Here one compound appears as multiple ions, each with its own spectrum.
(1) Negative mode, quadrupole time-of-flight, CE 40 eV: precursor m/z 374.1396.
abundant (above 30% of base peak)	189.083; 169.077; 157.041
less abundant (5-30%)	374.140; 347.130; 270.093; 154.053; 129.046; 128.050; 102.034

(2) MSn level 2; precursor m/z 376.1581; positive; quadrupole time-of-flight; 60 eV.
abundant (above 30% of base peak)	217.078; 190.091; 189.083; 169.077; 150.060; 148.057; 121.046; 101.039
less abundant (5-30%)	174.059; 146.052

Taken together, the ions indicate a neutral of 375.1469 from 374.1396 as [M-H]-, 375.1508 from 376.1581 as [M+H]+.
FORMULA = C21H18FN5O
FRAGMENTS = from the [M+H]+ precursor, 217.078 C12H10FN2O+, 190.091 C11H11FN2+, 189.083 C11H10FN2+, 174.059 C10H7FN2+
SMILES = Cc1cc(C)n(-c2ccc(C(=O)Nc3cnn(-c4ccccc4)c3)cc2F)n1
